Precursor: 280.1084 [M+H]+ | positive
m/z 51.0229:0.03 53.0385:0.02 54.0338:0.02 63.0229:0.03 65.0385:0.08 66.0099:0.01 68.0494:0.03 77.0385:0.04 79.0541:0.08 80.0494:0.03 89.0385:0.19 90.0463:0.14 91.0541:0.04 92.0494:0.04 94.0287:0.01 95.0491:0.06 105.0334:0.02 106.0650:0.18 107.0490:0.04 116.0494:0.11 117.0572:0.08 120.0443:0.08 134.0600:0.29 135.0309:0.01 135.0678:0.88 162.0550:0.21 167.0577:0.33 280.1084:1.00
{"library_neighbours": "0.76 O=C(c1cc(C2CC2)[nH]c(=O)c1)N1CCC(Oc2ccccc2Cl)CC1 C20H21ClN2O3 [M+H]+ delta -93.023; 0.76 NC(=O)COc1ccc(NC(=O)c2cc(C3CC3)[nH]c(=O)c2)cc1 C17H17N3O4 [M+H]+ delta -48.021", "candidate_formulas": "C7H15FN7O2P (+0.8 ppm), C9H13N9S (-1.2 ppm), C16H13N3O2 (+1.2 ppm); 14 CHNOPSFCl formulas within 5 ppm", "formula": "C16H13N3O2", "precursor_ion": "C16H14N3O2+", "fragments": "135.0678 C8H9NO+, 134.0600 C8H8NO+, 120.0443 C7H6NO+, 117.0572 C8H7N+, 116.0494 C8H6N+, 106.0650 C7H8N+, 79.0541 C6H7+, 77.0385 C6H5+", "smiles": "O=c1cc(-c2nc(-c3ccccc3)no2)cc(C2CC2)[nH]1", "instrument": "Orbitrap ID-X, MSn scans merged into one pseudo-MS2", "collision_energy": "NCE 20/40/45/60 merged"}
